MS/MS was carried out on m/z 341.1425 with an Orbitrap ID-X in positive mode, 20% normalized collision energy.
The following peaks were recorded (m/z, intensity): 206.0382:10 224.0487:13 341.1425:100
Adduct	[M+H]+
Formula	C18H20N4OS
Fragments	206.0382 C9H8N3OS+
Groups	amide, benzene ring, pyrazole, thiazole
Smiles	Cc1nc(C)c(-c2cc(C(=O)NCCCc3ccccc3)n[nH]2)s1
